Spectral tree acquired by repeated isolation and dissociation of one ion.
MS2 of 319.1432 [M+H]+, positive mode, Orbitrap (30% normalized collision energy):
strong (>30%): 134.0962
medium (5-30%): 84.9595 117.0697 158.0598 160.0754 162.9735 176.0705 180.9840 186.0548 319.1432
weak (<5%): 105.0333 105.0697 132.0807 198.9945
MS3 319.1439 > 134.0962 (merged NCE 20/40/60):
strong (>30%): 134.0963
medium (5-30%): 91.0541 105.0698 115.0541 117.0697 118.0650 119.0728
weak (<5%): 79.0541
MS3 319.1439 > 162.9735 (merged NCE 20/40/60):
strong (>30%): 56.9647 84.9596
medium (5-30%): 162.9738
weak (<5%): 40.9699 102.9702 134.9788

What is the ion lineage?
C20H19N2O2+ -(C11H7NO2)-> C9H12N+
formula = C20H18N2O2
smiles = O=C(Cc1cc(-c2ccccc2)on1)N1CCc2ccccc2C1
